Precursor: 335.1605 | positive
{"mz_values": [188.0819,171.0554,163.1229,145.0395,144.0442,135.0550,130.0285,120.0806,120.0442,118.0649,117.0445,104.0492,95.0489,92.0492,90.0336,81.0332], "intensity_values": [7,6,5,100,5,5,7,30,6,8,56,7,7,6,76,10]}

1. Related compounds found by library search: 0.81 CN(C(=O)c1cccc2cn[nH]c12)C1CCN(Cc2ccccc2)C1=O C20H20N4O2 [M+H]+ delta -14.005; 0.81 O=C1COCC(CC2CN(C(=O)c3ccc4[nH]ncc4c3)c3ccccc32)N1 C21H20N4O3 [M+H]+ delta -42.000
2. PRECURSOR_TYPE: [M+H]+
3. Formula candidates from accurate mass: C9H24ClFN6O4 (+0.2 ppm), C13H18F4N6 (+0.9 ppm), C18H18N6O (-2.9 ppm); 27 CHNOPSFCl formulas within 5 ppm
4. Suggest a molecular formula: C18H18N6O
5. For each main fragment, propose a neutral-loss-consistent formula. 130.0285 C8H4NO+; 120.0806 C8H10N+; 120.0442 C7H6NO+; 118.0649 C8H8N+; 104.0492 C7H6N+; 92.0492 C6H6N+; 90.0336 C6H4N+; 81.0332 C5H5O+
6. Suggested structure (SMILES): O=C(c1ccccc1-n1cnnn1)N1CCN(c2ccccc2)CC1
7. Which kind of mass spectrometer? Orbitrap ID-X
8. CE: NCE 60
